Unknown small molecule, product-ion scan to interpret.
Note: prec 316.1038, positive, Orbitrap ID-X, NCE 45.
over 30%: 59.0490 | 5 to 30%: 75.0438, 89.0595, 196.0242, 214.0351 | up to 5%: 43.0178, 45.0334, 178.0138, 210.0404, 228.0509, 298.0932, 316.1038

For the [M+H]+ case the neutral comes to 316.1038 - 1.0073 = 315.0965 Da.
Q: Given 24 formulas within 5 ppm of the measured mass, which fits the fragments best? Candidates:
C9H13F4N5O3 +3.4 ppm, 98%
C13H17NO8 +3.5 ppm, 98%
C8H22N5O2PS2 +4.0 ppm, 90%
C11H19F2NO5S +4.2 ppm, 97%
Candidate C13H17NO8 preferred (+3.5 ppm, RDBE 6); candidates such as C9H13F4N5O3 achieve the same coverage only with more heteroatom kinds.
Breaking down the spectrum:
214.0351 C8H8NO6+, loss of C5H10O2
196.0242 C8H6NO5+, loss of C5H12O3
89.0595 C4H9O2+, loss of C9H9NO6
75.0438 C3H7O2+, loss of C10H11NO6
59.0490 C3H7O+, loss of C10H11NO7
43.0178 C2H3O+, loss of C11H15NO7
Fragment-to-structure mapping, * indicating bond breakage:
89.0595 *CC(OC)OC
75.0438 *C(OC)OC
Assigned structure COC(=O)c1c(OC)c(=O)c(C(=O)O)cn1CC(OC)OC; molecular formula C13H17NO8.
